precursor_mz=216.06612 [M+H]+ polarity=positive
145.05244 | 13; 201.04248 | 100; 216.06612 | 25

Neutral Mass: 215.0582
Formula: C12H9NO3
Class: Furanoquinolines
Smiles: c1(OC)c2ccoc2nc2c(O)cccc12
Name: Robustine
Instrument: Orbitrap ID-X
Collision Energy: 45% (normalized)
